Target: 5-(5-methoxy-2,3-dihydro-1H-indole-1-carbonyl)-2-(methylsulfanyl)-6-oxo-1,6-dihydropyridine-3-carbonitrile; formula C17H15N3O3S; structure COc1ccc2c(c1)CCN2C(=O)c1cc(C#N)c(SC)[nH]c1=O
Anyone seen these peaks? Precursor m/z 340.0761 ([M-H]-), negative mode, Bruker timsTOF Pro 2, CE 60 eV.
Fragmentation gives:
89.015: 22, 90.023: 34, 93.977: 34, 117.010: 59, 120.987: 100, 132.045: 3, 136.010: 45, 164.004: 2
CCS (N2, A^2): 184.3
